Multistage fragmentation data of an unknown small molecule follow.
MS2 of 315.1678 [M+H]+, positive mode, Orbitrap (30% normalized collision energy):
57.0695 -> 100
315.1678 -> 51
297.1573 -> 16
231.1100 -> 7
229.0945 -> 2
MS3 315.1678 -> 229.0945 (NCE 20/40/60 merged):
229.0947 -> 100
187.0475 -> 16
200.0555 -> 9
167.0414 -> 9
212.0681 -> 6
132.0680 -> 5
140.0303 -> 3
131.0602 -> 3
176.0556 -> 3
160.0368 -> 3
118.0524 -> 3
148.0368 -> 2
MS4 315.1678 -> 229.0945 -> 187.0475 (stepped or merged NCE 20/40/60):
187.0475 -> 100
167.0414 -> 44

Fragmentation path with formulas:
C16H22F3N2O+ -(C5H10O)-> C11H12F3N2+ -(C3H6)-> C8H6F3N2+
- Which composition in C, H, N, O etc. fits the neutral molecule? C16H21F3N2O
- Deduced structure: CC(C)(C)C(=O)Nc1cc(C(F)(F)F)ccc1N1CCCC1
